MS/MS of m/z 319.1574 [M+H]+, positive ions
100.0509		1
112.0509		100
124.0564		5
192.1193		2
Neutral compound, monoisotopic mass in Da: 318.1492. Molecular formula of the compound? C16H19FN4O2. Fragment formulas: 124.0564 C7H7FN+; 112.0509 C4H6N3O+. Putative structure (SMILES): Cn1cnn(CC(=O)N(c2cccc(F)c2)C2CCCC2)c1=O. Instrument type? Bruker timsTOF Pro 2. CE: 40 eV. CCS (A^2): 173.4.
